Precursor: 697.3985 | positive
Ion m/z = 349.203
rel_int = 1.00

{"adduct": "[2M+H]+", "formula": "C21H24N4O", "fragments": "349.203 C21H25N4O+", "rdbe": "12", "instrument": "Bruker timsTOF Pro 2", "collision_energy": "40 eV", "ccs": "260.1"}
